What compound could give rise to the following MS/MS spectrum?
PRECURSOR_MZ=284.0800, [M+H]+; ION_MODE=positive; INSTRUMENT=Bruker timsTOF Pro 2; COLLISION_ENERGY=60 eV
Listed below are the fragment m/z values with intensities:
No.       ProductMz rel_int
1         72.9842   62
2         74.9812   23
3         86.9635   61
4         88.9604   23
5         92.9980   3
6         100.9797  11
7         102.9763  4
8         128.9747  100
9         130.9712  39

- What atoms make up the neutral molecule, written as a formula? C12H14ClN3O3
- Groups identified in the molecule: amide, urea, piperidine, furan, aryl chloride
- Translate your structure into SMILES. CN1C(=O)NC2CN(C(=O)c3ccoc3Cl)CCC21
